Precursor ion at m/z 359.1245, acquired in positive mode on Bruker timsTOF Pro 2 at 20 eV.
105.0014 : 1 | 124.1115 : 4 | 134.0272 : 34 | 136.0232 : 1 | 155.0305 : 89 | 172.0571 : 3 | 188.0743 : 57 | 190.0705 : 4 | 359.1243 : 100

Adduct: [M+H]+
Formula: C16H20F2N2O3S
Smiles: O=C(NC1CCN(S(=O)(=O)C2CC2)CC1)c1ccc(C(F)F)cc1
Name: N-[1-(cyclopropanesulfonyl)piperidin-4-yl]-4-(difluoromethyl)benzamide
